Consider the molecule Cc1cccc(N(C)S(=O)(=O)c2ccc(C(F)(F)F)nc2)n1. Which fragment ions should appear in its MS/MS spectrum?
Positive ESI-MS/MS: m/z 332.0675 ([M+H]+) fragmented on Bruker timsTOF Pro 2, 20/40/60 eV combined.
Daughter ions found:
<productMz>66.0465 80.0496 92.0498 93.0575 94.0653 121.0765 122.0842 127.0128 332.0682</productMz>
<y>0.03 0.02 0.05 0.94 0.72 0.38 1.00 0.06 0.95</y>
<ann>"" "C5H6N+" "C6H6N+" "C6H7N+" "C6H8N+" "C7H9N2+" "C7H10N2+" "" "C13H13F3N3O2S+"</ann>
Collision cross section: 167.6
